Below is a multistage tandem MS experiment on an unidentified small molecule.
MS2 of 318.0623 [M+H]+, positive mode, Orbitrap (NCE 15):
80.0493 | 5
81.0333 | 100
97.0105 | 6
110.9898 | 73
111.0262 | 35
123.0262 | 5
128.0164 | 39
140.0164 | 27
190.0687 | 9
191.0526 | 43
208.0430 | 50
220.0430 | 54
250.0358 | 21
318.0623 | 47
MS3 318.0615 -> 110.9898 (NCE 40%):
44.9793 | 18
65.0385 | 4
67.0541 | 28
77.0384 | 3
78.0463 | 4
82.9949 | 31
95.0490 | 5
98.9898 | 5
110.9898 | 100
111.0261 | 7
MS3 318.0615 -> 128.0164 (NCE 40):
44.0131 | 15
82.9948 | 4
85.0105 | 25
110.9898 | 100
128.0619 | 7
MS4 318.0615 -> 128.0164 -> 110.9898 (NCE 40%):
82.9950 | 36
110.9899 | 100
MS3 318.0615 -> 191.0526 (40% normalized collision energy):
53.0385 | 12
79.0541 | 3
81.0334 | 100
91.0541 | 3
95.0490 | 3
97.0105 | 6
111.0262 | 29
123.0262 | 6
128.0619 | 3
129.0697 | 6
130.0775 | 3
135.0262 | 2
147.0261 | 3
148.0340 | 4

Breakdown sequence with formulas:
C16H16NO2S2+ -(C11H13NOS)-> C5H3OS+
C16H16NO2S2+ -(C11H10OS)-> C5H6NOS+ -(H3N)-> C5H3OS+
C16H16NO2S2+ -(C5H5NOS)-> C11H11OS+
Formula: C16H15NO2S2
Proposed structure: O=C(c1cccs1)N(CCc1cccs1)Cc1ccoc1
